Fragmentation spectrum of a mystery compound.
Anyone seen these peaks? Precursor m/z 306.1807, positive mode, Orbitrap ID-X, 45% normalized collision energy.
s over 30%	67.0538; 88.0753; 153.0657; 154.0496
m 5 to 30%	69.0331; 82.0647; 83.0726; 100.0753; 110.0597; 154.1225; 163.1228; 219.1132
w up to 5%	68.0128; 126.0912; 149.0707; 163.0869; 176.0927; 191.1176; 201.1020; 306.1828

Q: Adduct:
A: [M+H]+
Q: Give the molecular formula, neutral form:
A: C16H23N3O3
Q: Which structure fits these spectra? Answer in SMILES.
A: c1c(C(=O)NCC2(N3CCOCC3)CCC2)noc1C1CC1
